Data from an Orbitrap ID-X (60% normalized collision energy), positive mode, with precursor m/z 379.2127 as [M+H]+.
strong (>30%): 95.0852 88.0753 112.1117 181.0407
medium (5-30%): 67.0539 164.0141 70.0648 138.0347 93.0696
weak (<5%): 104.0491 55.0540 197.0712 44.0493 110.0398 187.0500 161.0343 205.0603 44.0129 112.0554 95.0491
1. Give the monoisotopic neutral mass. 378.2067
2. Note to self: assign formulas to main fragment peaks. 181.0407 C8H6FN2O2+, 164.0141 C8H3FNO2+, 138.0347 C7H5FNO+, 112.1117 C7H14N+, 95.0852 C7H11+, 88.0753 C4H10NO+, 70.0648 C4H8N+, 67.0539 C5H7+
3. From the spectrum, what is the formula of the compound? C19H27FN4O3
4. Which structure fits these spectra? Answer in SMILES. NC(=O)c1ccc(F)c(NC(=O)NCC2(N3CCOCC3)CCCCC2)c1
